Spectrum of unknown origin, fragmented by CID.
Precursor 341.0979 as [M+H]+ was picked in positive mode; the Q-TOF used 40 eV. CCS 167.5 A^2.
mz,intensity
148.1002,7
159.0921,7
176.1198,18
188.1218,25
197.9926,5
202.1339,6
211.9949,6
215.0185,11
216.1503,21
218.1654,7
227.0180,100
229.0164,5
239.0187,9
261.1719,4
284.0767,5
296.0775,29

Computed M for [M+H]+: 341.0979 - 1.0073 = 340.0906
Elemental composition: C14H21BrN4O, +2.2 ppm, RDBE 6.
Key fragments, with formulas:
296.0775 C13H19BrN3+, loss of formamide (or NH3 + CO) (CH3NO)
239.0187 C10H12BrN2+, loss of C4H10N2O
227.0180 C9H12BrN2+, loss of C5H10N2O
218.1654 C13H20N3+, loss of CH2BrNO
216.1503 C13H18N3+, loss of CH4BrNO
215.0185 C8H12BrN2+, loss of C6H10N2O
176.1198 C10H14N3+, loss of C4H8BrNO
159.0921 C10H11N2+, loss of C4H11BrN2O
148.1002 C9H12N2+, loss of C5H10BrN2O
What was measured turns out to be CCC(C(N)=O)N1CCc2c(Br)cnc(N(C)C)c2C1, i.e. C14H21BrN4O.
Remember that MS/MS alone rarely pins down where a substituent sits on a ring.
